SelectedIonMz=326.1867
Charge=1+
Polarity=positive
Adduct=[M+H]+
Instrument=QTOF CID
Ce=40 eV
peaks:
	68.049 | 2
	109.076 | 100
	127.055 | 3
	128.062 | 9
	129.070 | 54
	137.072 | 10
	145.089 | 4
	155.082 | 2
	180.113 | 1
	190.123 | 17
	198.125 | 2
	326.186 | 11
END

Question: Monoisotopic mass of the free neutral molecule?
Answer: 325.1790
Question: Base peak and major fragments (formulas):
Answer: 190.123 C12H16NO+; 137.072 C7H9N2O+; 129.070 C10H9+; 128.062 C10H8+; 109.076 C6H9N2+
Question: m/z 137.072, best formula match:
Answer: C7H9N2O+
Question: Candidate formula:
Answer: C19H23N3O2
Question: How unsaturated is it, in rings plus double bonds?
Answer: 10
Question: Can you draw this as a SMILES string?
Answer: Cc1n[nH]c(C)c1CC(=O)N1CCOC2(CCc3ccccc32)C1
